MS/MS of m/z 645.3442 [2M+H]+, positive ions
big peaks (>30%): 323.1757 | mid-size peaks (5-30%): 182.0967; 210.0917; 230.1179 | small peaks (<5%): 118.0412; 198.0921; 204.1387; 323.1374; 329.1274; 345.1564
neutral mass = 322.1681
formula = C20H22N2O2
precursor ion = C40H45N4O4+
smiles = O=C(Nc1ccccc1)c1ccc(CNC(=O)C2CCCC2)cc1
name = 4-[(cyclopentylformamido)methyl]-N-phenylbenzamide
instrument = Bruker timsTOF Pro 2
collision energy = stepped 20/40/60 eV
ccs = 252.1
